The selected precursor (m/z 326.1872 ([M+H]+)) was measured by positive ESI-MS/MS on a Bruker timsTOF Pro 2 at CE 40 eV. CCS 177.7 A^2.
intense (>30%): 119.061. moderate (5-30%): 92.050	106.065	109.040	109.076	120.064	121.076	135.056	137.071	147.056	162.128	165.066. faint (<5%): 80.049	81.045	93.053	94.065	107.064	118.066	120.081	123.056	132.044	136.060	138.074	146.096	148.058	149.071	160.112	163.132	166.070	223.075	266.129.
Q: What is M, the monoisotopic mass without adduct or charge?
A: 325.1790
Q: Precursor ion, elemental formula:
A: C19H24N3O2+
Q: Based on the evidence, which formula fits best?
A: C19H23N3O2
Q: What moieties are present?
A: amide; benzene ring; pyrazole
Q: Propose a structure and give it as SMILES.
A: CC(C)C1CN(C(=O)c2c[nH]nc2C2CCOC2)c2ccccc21
Q: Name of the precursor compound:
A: 1-[3-(oxolan-3-yl)-1H-pyrazole-4-carbonyl]-3-(propan-2-yl)-2,3-dihydro-1H-indole
